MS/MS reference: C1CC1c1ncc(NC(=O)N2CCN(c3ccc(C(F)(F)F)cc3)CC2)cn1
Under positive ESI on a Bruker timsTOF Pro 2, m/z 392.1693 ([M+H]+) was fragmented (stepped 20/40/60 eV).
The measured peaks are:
ABUNDANT [> 30 %]	162.0668 / 372.1637
LESS ABUNDANT [5–30 %]	134.0354 / 211.1050 / 231.1114
LOW ABUNDANCE [≤ 5 %]	106.0403 / 107.0608 / 188.0689 / 392.1696
